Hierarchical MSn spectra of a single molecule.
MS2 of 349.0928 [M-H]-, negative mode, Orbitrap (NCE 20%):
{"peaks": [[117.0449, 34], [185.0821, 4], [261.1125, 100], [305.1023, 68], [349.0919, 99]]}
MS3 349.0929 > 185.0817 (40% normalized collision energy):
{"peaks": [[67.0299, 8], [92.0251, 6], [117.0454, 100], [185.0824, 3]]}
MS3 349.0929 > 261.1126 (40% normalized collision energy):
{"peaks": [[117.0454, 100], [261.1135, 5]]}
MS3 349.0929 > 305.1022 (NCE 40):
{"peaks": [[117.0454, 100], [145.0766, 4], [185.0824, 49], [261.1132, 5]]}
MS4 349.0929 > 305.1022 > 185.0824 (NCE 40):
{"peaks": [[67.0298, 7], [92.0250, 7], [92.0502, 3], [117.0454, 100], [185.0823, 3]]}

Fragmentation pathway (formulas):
C18H13N4O4- -(C2O4)-> C16H13N4-
C18H13N4O4- -(CO2)-> C17H13N4O2- -(C7H4O2)-> C10H9N4-
1. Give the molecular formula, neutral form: C18H14N4O4
2. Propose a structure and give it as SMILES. O=C(O)c1cccc(Nc2ccnc(Nc3cccc(C(=O)O)c3)n2)c1
